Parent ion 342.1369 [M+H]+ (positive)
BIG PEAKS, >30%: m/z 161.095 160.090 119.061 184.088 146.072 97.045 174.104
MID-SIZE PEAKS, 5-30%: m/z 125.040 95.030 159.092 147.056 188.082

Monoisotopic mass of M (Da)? 341.1288. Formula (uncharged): C17H16FN5O2. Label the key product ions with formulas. 125.040 C7H6FO+; 97.045 C6H6F+; 95.030 C6H4F+. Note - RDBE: 12. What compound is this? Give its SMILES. CCc1nnnn1-c1ccccc1NC(=O)COc1ccccc1F. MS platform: Bruker timsTOF Pro 2. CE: 40 eV. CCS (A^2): 179.1.
